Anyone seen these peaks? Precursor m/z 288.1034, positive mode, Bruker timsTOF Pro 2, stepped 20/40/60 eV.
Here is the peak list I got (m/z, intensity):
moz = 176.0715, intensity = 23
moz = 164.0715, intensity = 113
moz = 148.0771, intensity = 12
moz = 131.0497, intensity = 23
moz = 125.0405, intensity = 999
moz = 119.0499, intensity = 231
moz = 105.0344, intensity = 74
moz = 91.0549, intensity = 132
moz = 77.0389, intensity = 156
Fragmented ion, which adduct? [M+H]+
Fragment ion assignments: 125.0405 C7H6FO+; 77.0389 C6H5+
Neutral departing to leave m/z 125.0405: C9H9NO2
Predicted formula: C16H14FNO3
Total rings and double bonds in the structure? 10
Structure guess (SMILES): O=C(NCc1ccc(O)c(F)c1)C1COc2ccccc21
